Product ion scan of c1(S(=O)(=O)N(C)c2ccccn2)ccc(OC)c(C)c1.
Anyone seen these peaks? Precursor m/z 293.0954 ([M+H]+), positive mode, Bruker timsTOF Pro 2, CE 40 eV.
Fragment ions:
77.040 (198) <C6H5+>
79.043 (576) <C5H5N+>
80.050 (500) <C5H6N+>
91.055 (999) <C7H7+>
107.061 (451) <C6H7N2+>
108.069 (433) <C6H8N2+>
121.066 (457) <C8H9O+>
137.061 (320)
